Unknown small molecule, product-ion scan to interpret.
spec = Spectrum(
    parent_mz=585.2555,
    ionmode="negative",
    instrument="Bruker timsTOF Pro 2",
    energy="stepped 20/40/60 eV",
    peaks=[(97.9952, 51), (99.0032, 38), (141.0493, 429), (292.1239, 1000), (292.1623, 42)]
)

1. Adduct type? [2M-H]-
2. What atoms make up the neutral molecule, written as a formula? C13H19N5OS
3. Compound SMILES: n1cc(C(C)C)sc1NC(=O)NCc1cnn(C)c1C
